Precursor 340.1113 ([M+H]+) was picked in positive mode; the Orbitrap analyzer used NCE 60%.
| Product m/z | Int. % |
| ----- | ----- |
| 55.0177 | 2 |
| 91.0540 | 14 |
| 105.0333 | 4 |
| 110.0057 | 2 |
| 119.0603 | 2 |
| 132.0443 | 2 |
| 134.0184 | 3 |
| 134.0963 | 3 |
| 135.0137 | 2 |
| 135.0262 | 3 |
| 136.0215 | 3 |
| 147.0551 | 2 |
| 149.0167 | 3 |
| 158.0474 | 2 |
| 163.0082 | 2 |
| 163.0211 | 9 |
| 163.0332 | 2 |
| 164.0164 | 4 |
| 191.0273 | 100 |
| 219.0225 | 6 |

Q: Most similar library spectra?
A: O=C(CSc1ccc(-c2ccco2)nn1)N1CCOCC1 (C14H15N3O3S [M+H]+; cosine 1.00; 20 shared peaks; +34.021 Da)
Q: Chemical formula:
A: C18H17N3O2S
Q: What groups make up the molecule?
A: amide, thioether, benzene ring, furan
Q: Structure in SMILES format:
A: Cc1cc(C)cc(NC(=O)CSc2ccc(-c3ccco3)nn2)c1
